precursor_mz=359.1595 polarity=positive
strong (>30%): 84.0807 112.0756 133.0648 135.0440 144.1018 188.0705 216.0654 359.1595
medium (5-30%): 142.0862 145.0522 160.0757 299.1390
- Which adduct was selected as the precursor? [M+H]+
- What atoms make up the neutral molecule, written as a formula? C19H22N2O5
- Label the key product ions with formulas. 216.0654 C12H10NO3+, 188.0705 C11H10NO2+, 144.1018 C7H14NO2+, 135.0440 C8H7O2+, 84.0807 C5H10N+
- What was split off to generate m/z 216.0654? C7H13NO2
- SMILES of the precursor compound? COC(=O)C1CCN(C(=O)Cc2cc(-c3ccc(OC)cc3)on2)CC1
- Instrument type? Orbitrap ID-X, MSn scans merged into one pseudo-MS2
- Collision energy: merged NCE 20/30/40/60
